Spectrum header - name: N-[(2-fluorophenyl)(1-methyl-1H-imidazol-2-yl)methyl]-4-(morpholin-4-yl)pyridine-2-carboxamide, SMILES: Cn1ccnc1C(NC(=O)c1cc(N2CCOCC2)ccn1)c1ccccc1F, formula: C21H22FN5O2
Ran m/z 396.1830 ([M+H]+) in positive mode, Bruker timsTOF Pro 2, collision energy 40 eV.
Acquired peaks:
{"peak_list": [[314.1303, 4], [189.0826, 100], [188.0748, 2], [163.0869, 9], [148.0561, 6]]}
CCS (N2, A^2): 199.8
